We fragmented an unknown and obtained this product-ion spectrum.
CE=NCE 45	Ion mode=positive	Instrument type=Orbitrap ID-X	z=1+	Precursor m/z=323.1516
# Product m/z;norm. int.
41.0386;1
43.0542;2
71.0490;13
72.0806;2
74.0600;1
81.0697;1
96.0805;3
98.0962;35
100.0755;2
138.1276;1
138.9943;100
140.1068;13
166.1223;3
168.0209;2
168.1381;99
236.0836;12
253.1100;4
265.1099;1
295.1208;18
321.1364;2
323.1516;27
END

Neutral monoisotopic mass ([M+H]+): 323.1516 - 1.0073 = 322.1443 Da
formula_candidates=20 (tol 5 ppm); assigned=C17H23ClN2O2; error=-1.5 ppm; rdbe=7
Given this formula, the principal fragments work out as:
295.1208 C15H20ClN2O2+, loss of ethylene (C2H4)
253.1100 C13H18ClN2O+, loss of C4H6O
236.0836 C13H15ClNO+, loss of C4H9NO
168.1381 C10H18NO+, loss of C7H6ClNO
166.1223 C10H16NO+, loss of C7H8ClNO
140.1068 C8H14NO+, loss of C9H10ClNO
138.9943 C7H4ClO+, loss of C10H20N2O
98.0962 C6H12N+, loss of C11H12ClNO2
71.0490 C4H7O+, loss of C13H17ClN2O
Answer: C17H23ClN2O2, O=C(NCC1CCN(C2CCOC2)CC1)c1ccccc1Cl
